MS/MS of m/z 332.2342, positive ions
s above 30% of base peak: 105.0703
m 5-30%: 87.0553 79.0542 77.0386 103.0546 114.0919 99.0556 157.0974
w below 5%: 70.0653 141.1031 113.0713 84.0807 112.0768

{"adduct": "[M+H]+", "formula": "C19H29N3O2", "precursor_ion": "C19H30N3O2+", "diagnostic_ions": "77.0386 = phenyl", "groups": "tertiary amine; urea; benzene ring; morpholine", "smiles": "CC(c1ccccc1)N(CC1CC1)C(=O)NCCN1CCOCC1", "name": "1-(cyclopropylmethyl)-3-[2-(morpholin-4-yl)ethyl]-1-(1-phenylethyl)urea", "instrument": "Bruker timsTOF Pro 2", "collision_energy": "60 eV", "ccs": "181.2"}
